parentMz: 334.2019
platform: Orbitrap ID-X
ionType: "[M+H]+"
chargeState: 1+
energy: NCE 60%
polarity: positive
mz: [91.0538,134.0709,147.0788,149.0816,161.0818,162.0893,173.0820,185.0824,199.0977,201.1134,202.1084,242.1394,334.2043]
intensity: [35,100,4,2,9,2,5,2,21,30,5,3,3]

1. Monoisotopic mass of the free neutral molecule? 333.1953
2. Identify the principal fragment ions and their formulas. 242.1394 C13H16N5+; 201.1134 C11H13N4+; 199.0977 C11H11N4+; 173.0820 C9H9N4+; 161.0818 C8H9N4+; 134.0709 C7H8N3+; 91.0538 C7H7+
3. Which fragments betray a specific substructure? 91.0538 = benzyl/tropylium
4. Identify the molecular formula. C20H23N5
5. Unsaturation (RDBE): 12
6. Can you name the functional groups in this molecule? tertiary amine, aniline nitrogen, benzene ring, pyrrolidine, pyrimidine
7. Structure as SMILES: n1cnc(N2CC3CN(Cc4ccccc4)CC3C2)c2[nH]c(C)cc12
